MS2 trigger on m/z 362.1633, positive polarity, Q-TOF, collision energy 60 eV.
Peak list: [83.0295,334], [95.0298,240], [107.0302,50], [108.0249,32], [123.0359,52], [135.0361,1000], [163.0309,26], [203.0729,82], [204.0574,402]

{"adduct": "[M+H]+", "formula": "C17H20FN5O3", "smiles": "CCOC(=O)N1CCN(C(=O)c2nc(C)n(-c3ccc(F)cc3)n2)CC1"}
